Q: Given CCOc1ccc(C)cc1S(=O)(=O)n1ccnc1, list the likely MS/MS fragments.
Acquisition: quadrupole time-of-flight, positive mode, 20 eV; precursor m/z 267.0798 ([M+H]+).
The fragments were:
m/z, int, assignment
127.022, 92, C6H7OS+
153.037, 43, C8H9OS+
155.017, 1000, C7H7O2S+
157.013, 57, 
181.032, 39, C9H9O2S+
199.043, 50, C9H11O3S+
267.081, 44, C12H15N2O3S+
Ion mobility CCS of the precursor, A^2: 156.2
